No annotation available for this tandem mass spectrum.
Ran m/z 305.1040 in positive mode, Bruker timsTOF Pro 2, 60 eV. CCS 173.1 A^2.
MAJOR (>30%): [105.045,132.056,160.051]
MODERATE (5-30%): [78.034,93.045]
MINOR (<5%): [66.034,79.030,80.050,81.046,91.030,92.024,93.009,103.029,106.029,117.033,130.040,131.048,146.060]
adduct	[M+H]+
formula	C17H12N4O2
groups	ester, benzene ring, pyridine, pyrazole, pyrimidine
smiles	Cc1ccn2ncc(C(=O)Oc3cnc4ccccc4c3)c2n1
